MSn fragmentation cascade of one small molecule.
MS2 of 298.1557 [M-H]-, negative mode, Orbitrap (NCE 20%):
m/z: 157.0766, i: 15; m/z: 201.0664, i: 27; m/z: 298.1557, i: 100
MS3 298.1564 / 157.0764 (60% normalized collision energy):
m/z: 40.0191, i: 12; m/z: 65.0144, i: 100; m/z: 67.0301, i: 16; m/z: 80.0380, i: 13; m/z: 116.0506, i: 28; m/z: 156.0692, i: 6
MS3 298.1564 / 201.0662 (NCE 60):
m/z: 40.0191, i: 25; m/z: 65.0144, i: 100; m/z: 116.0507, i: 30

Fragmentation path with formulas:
C17H20N3O2-, minus C7H11NO2 gives C10H9N2-
FORMULA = C17H21N3O2
SMILES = O=C(c1cc(Cc2ccccc2)[nH]n1)N1CCOC(CC)C1
